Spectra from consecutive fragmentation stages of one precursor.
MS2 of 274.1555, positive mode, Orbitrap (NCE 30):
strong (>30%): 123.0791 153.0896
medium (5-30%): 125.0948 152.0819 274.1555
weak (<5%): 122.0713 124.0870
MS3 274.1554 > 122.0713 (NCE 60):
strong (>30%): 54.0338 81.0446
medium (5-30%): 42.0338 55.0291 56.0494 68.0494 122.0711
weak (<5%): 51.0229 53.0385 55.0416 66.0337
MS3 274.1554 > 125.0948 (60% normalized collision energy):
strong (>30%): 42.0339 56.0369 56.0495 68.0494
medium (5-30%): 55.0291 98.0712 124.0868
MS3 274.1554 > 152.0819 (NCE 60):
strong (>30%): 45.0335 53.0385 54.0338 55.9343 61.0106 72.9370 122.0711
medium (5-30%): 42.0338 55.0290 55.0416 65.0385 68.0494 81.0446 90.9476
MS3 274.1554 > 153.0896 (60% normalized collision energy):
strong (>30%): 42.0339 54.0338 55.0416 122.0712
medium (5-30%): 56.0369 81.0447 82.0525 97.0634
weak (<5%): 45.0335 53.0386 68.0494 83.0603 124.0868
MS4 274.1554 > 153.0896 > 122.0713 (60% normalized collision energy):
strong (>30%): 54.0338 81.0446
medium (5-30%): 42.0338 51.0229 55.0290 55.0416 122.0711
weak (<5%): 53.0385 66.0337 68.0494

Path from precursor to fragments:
C15H20N3O2+ -(C9H12O2)-> C6H8N3+
C15H20N3O2+ -(C9H9O2)-> C6H11N3+
C15H20N3O2+ -(C8H10O)-> C7H10N3O+
C15H20N3O2+ -(C8H9O)-> C7H11N3O+ -(CH3O)-> C6H8N3+
{"adduct": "[M+H]+", "formula": "C15H19N3O2", "smiles": "CCc1ccccc1OCc1nnc2n1CCOCC2"}
